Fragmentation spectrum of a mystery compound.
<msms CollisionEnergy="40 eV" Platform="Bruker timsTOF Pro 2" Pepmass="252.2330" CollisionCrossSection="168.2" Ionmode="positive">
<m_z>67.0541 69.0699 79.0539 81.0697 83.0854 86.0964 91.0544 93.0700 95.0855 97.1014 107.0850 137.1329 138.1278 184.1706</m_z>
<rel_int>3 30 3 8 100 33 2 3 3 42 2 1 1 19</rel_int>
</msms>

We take [M+H-H2O]+, so the intact neutral weighs 252.2330 + 17.0033 = 269.2363 Da.
Tolerance 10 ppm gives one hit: C16H31NO2, mass error +3.0 ppm, RDBE 2.
Can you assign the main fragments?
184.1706 C11H22NO+, loss of C5H8
97.1014 C7H13+, loss of C9H17NO
86.0964 C5H12N+, loss of C11H18O
83.0854 C6H11+, loss of C10H19NO
69.0699 C5H9+, loss of C11H21NO
Proposed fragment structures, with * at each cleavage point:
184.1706 *NC(=O)C1CCC(CCCC)CC1
86.0964 *NCC(*)(C)CC
The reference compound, CCCCC1CCC(C(=O)NCC(C)(O)CC)CC1, has the formula C16H31NO2.
